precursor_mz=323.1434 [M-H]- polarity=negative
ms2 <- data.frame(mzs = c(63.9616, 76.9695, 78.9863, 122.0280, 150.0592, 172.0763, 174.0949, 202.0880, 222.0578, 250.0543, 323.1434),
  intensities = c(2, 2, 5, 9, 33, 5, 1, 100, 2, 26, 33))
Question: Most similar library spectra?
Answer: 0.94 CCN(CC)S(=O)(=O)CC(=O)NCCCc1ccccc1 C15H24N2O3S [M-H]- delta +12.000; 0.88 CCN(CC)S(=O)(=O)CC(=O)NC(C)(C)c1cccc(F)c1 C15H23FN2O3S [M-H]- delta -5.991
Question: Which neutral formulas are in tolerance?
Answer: C16H24N2O3S (-0.3 ppm), C15H26ClFO4 (+1.0 ppm), C16H21FN2O4 (+6.6 ppm), C12H20N8OS (+8.0 ppm), C8H20F4N6O3 (-8.1 ppm); 40 CHNOPSFCl formulas within 10 ppm
Question: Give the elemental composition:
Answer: C16H24N2O3S
Question: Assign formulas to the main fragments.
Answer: 250.0543 C12H12NO3S-; 172.0763 C11H10NO-; 150.0592 C5H12NO2S-; 122.0280 C3H8NO2S-; 78.9863 CH3O2S-
Question: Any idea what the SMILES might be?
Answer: CCN(CC)S(=O)(=O)CC(=O)NC1CCc2ccccc2C1
Question: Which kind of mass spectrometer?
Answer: Bruker timsTOF Pro 2
Question: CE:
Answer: 20 eV
Question: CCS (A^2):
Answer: 178.6
